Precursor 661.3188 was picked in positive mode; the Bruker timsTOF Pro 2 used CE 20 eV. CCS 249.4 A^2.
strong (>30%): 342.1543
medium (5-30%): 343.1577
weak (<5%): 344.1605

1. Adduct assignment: [2M+Na]+
2. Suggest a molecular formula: C15H21N5O3
3. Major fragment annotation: 342.1543 C15H21N5NaO3+
